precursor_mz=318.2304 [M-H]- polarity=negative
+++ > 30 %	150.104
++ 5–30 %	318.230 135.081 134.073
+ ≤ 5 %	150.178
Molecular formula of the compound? C17H29N5O. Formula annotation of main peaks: 150.104 C8H12N3-, 134.073 C7H8N3-. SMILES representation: CC1CCN(CCNC(=O)Nc2cnc(C(C)(C)C)nc2)CC1. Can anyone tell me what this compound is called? 1-(2-tert-butylpyrimidin-5-yl)-3-[2-(4-methylpiperidin-1-yl)ethyl]urea. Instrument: Bruker timsTOF Pro 2. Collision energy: 20/40/60 eV combined. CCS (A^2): 194.7.
